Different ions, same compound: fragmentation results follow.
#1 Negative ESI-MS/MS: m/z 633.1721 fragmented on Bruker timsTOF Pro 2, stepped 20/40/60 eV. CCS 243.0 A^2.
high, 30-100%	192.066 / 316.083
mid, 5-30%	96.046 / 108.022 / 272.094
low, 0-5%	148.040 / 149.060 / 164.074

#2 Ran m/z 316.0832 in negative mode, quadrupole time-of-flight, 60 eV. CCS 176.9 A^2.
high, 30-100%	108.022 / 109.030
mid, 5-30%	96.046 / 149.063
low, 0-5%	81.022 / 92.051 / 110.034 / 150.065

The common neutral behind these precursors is 317.0897 from 633.1721 as [2M-H]-; 317.0905 from 316.0832 as [M-H]-.
Question: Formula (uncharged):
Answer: C16H15NO6
Question: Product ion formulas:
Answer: from the [M-H]- precursor, 149.063 C9H9O2-, 109.030 C6H5O2-, 108.022 C6H4O2-, 96.046 C5H6NO-
Question: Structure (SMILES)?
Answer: c1ccc2c(c1)OC(C)C(C(=O)NCc1ccc(C(=O)O)o1)O2
